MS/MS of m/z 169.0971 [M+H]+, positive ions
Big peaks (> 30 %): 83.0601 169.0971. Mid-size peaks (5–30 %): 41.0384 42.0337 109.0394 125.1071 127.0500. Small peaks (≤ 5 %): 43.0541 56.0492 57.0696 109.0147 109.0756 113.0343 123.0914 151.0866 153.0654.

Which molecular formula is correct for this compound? C8H12N2O2. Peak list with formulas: 127.0500 C5H7N2O2+; 109.0394 C5H5N2O+; 83.0601 C4H7N2+. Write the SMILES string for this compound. CC(C)c1c(C(=O)O)cnn1C. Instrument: Orbitrap ID-X. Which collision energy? stepped or merged NCE 20/30/60.
